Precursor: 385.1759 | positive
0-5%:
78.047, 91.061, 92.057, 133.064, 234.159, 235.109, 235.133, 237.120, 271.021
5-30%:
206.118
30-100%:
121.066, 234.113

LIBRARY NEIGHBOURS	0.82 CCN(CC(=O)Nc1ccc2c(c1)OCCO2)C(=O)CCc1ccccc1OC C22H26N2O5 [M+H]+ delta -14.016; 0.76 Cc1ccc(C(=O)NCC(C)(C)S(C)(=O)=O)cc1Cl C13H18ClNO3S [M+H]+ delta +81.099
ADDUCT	[M+H]+
FORMULA	C21H24N2O5
FRAGMENTS	234.113 C13H16NO3+; 206.118 C12H16NO2+; 121.066 C8H9O+
RDBE	11
SMILES	CCN(CC(=O)Nc1ccc2c(c1)OCCO2)C(=O)Cc1ccc(OC)cc1
INSTRUMENT	Bruker timsTOF Pro 2
COLLISION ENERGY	20/40/60 eV combined
CCS	277.8
